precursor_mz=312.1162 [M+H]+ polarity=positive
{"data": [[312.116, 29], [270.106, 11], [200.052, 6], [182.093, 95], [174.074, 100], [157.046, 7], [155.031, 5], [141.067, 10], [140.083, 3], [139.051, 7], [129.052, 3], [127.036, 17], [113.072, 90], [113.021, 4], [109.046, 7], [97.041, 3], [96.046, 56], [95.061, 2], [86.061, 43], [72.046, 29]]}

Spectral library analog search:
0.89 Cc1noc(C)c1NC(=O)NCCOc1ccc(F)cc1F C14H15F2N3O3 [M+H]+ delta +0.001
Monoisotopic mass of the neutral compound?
311.1081
Formulas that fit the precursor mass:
C14H15F2N3O3 (+2.5 ppm), C12H20F2NO4P (-2.8 ppm), C8H16F2N7O2P (+5.8 ppm), C22H14FN (-6.8 ppm); 40 CHNOPSFCl formulas within 10 ppm
Write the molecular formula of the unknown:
C14H15F2N3O3
Substructure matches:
urea; benzene ring; aryl fluoride
Please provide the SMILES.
Cc1noc(C)c1NC(=O)NCCOc1ccc(F)c(F)c1
Which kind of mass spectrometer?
Bruker timsTOF Pro 2
Which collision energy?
stepped 20/40/60 eV
Collision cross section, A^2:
173.8
